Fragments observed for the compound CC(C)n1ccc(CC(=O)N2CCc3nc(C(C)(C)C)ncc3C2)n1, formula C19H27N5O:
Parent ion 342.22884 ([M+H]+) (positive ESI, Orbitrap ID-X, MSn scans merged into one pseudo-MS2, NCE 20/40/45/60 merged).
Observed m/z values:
strong (>30%): 143.07291 [C10H9N+] 158.09632 [C11H12N+] 159.09157 [C10H11N2+] 163.12288 [C10H15N2+] 192.14938 [C11H18N3+]
medium (5-30%): 81.04457 [C4H5N2+] 115.05416 134.09627 [C9H12N+]
